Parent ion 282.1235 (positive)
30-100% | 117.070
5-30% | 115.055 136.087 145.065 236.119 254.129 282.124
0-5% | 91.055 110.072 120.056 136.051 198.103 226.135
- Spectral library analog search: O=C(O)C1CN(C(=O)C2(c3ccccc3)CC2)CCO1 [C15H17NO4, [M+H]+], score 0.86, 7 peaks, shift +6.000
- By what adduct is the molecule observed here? [M+H]+
- Which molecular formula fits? C16H15N3O2
- Can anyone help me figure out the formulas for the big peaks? 254.129 C15H16N3O+; 236.119 C15H14N3+; 117.070 C9H9+; 115.055 C9H7+
- Canonical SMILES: Cc1cc(Cc2noc(C3(c4ccccc4)CC3)n2)no1
- Instrument: Bruker timsTOF Pro 2
- CE: 20 eV
- Collision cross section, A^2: 163.2
